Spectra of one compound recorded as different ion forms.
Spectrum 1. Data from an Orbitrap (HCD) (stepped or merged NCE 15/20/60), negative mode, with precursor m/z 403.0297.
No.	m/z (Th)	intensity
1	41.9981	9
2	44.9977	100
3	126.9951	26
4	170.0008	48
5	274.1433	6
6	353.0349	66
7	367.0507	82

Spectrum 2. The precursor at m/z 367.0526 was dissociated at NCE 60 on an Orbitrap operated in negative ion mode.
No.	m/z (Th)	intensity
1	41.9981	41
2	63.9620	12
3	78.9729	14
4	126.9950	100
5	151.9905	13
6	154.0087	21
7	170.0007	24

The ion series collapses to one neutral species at 368.0603 from 403.0297 as [M+Cl]-, 368.0599 from 367.0526 as [M-H]-.
FORMULA	C16H17ClN2O4S
FRAGMENTS	from the [M-H]- precursor, 170.0007 C7H5ClNO2-; 151.9905 C7H3ClNO-; 126.9950 C6H4ClO-; 78.9729 HNO2S-; 41.9981 CNO-
SMILES	COc1ccc(Cl)cc1C(=O)NCCc1ccc(S(N)(=O)=O)cc1
